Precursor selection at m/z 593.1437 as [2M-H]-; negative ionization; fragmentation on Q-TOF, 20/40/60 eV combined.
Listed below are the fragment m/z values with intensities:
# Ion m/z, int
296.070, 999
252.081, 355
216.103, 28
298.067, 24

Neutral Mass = 297.0768
Formula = C14H16ClNO4
Rdbe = 7
Smiles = COC1(CC(=O)Nc2ccc(Cl)c(C(=O)O)c2)CCC1
